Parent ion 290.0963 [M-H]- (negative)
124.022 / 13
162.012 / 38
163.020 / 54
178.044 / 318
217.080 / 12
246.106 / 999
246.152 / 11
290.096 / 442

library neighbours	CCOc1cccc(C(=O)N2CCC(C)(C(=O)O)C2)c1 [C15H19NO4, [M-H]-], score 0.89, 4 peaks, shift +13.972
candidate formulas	C13H19ClFNO3 (-0.6 ppm), C9H18ClN7S (+1.0 ppm), C14H17N3O2S (-2.0 ppm), C15H18NO3P (+3.9 ppm); 19 CHNOPSFCl formulas within 5 ppm
formula	C14H17N3O2S
smiles	CCc1cc2c(N3CC(C)C(C(=O)O)C3)ncnc2s1
instrument	Orbitrap ID-X
collision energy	stepped or merged NCE 20/30/60
